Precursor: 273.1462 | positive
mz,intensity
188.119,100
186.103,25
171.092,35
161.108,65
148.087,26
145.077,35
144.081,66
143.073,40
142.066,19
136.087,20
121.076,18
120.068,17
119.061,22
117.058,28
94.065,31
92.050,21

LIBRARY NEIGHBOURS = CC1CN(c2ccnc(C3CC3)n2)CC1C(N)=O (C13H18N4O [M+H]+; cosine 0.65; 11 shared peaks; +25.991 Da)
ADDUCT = [M+H]+
CANDIDATE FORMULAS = C13H16N6O (+1.3 ppm), C12H20F4O2 (-3.7 ppm), C12H20N2O5 (+6.3 ppm); 19 CHNOPSFCl formulas within 10 ppm
FORMULA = C13H16N6O
GROUPS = alcohol; pyrrolidine; pyrimidine
SMILES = OC1CN(c2cc(C3CC3)ncn2)CC1n1ccnn1
INSTRUMENT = Bruker timsTOF Pro 2
COLLISION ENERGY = 60 eV
CCS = 165.2
